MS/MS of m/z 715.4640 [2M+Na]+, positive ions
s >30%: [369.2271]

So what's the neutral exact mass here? 346.2369
Neutral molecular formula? C19H30N4O2
Proposed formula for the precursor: C38H60N8NaO4+
Instrument: Bruker timsTOF Pro 2
Collision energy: 20 eV
Collision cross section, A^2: 278.1
